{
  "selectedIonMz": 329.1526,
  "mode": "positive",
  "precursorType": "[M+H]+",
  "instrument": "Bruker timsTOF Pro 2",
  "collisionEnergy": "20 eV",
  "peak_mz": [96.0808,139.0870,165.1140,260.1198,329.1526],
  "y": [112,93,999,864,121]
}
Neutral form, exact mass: 328.1448. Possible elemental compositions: C16H17FN6O (+1.6 ppm), C11H17F5N6 (+5.6 ppm), C12H26Cl2N4O2 (+6.2 ppm), C13H23F3N2O2S (+6.4 ppm), C14H27Cl2FN2O (-9.5 ppm); 50 CHNOPSFCl formulas within 10 ppm. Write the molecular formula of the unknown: C16H17FN6O. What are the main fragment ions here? 260.1198 C14H15FN3O+, 165.1140 C8H13N4+, 96.0808 C6H10N+. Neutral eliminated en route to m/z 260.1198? C2H3N3. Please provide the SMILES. C1CCC(Cn2cncn2)N1Cc1nnc(-c2ccc(F)cc2)o1.
